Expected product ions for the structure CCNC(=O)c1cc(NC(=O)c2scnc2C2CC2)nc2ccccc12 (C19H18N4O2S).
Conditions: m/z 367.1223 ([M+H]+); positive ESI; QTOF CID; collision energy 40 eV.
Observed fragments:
# tall (30-100%)
97.0112,124.0221,152.0171
# medium (5-30%)
98.0092,126.0379,242.0929
# short (0-5%)
80.0507,128.0500,199.0877,216.1140,217.0979,266.0390
Ion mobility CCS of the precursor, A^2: 191.4
